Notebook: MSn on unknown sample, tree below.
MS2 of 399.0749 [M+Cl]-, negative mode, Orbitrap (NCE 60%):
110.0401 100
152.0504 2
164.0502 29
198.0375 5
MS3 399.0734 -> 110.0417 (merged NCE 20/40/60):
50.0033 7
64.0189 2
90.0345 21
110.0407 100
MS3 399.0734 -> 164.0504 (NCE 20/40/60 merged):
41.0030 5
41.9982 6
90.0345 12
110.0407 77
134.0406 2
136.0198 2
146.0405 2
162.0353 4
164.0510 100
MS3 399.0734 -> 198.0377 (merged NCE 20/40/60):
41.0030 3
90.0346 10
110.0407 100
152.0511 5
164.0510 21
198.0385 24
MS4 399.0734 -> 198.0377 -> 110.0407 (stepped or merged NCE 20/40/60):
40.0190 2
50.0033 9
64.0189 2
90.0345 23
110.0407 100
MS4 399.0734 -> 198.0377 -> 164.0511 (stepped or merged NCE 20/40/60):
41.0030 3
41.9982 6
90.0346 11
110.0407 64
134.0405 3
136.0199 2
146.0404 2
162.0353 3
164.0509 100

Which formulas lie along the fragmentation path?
C18H18ClF2N2O2S- -(C12H13ClFNO2S)-> C6H5FN-
formula: C18H18F2N2O2S
smiles: O=C(CCSCCC(=O)Nc1cccc(F)c1)Nc1cccc(F)c1
